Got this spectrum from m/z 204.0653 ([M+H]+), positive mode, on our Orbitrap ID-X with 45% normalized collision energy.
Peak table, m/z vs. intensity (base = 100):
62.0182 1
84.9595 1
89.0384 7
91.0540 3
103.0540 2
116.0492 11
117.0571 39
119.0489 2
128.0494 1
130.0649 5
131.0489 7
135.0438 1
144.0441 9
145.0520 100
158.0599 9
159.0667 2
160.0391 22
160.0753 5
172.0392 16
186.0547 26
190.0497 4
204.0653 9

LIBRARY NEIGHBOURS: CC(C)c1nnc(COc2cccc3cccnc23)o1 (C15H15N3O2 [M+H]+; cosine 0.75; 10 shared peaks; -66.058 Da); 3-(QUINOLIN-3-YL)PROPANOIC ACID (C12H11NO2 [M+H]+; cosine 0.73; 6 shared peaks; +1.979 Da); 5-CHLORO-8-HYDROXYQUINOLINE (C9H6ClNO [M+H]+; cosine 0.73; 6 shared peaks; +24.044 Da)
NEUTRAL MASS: 203.0582
FORMULA: C11H9NO3
NAME: 2-methyl-1-oxo-1,2-dihydroisoquinoline-4-carboxylic acid
SMILES: Cn1cc(C(=O)O)c2ccccc2c1=O
